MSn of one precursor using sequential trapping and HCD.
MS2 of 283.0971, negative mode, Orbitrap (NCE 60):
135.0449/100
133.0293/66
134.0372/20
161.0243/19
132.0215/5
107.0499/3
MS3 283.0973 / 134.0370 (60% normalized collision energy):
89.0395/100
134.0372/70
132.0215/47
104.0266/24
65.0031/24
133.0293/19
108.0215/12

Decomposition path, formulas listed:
C17H15O4-, minus C9H9O2 gives C8H6O2-
Adduct: [M-H]-
From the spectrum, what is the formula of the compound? C17H16O4
Inferred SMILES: O=C(C=Cc1ccc(O)c(O)c1)OCCc1ccccc1
Name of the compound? Caffeic acid phenethyl ester
